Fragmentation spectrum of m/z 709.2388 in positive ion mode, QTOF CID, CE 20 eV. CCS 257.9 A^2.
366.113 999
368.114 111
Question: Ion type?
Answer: [2M+Na]+
Question: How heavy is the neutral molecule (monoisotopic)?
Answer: 343.1242
Question: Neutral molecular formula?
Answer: C19H21NO3S
